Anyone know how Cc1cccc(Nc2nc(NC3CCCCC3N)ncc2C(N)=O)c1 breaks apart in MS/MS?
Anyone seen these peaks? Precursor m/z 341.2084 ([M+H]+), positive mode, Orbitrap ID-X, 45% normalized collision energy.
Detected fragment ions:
81.070 121
98.096 426
203.082 43
227.093 825
239.105 60
244.120 109
307.157 999
324.183 80
